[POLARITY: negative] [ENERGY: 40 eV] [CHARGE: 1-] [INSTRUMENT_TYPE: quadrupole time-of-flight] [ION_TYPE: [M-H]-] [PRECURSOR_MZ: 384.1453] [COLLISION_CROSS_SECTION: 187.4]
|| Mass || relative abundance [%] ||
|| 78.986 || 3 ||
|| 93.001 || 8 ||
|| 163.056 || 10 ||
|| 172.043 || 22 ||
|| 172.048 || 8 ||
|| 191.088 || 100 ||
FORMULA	C19H25F2NO3S
FRAGMENTS	93.001 C2H5O2S-; 78.986 CH3O2S-
SMILES	O=C(CC1CCCS(=O)(=O)C1)NC1(c2ccc(F)cc2F)CCCCC1
